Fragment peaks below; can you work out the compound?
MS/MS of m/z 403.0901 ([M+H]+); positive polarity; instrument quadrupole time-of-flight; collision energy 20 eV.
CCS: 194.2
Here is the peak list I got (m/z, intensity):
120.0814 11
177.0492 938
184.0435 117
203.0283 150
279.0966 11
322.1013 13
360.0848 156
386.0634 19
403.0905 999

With [M+H]+ as the ion type, we get M = 403.0901 - 1.0073 = 402.0828.
Accurate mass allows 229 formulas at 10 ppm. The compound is C18H18N4O3S2 (+2.0 ppm, 12 rings plus double bonds).
Can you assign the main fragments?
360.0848 C17H18N3O2S2+, loss of isocyanic acid (CHNO)
203.0283 C10H7N2OS+, loss of C8H12N2O2S
184.0435 C8H10NO2S+, loss of C10H9N3OS
177.0492 C9H9N2S+, loss of C9H10N2O3S
Each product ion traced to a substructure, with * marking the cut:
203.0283 *C(=O)Nc1ncc(-c2ccccc2)s1
184.0435 *Cc1ccc(S(N)(=O)=O)cc1C
177.0492 *Nc1ncc(-c2ccccc2)s1
All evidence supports C18H18N4O3S2 with the connectivity C(=O)(NCc1ccc(S(N)(=O)=O)cc1C)Nc1ncc(-c2ccccc2)s1.
